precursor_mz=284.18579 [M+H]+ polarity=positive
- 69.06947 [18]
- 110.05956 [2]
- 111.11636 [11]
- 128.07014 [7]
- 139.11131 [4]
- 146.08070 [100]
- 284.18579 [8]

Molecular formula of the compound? C15H25NO4. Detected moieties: carboxylic acid, amide, alcohol, piperidine. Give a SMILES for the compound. O=C(CC1CCCCCC1)N1CCC(O)(C(=O)O)CC1. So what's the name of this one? 1-(2-cycloheptylacetyl)-4-hydroxypiperidine-4-carboxylic acid. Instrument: Orbitrap ID-X. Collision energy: NCE 30%.
